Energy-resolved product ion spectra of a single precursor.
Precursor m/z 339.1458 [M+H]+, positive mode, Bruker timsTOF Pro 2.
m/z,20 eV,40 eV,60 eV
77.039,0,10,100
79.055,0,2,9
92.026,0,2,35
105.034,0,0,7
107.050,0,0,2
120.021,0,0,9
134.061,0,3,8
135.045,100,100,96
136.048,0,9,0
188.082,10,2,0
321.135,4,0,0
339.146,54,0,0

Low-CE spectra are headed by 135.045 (C8H7O2+); high-CE spectra are headed by 77.039 (C6H5+).
formula	C18H18N4O3
smiles	c1(C(=O)NCc2n[nH]c(-c3ccc(OC)cc3)n2)ccccc1OC
